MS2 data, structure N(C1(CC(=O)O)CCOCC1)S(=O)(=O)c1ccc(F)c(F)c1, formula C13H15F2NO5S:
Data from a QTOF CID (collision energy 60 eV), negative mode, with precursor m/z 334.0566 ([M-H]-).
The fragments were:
strong (>30%): 128.032 129.016 191.994
medium (5-30%): 77.966 79.981 88.020 89.004 108.026 113.021
weak (<5%): 78.974
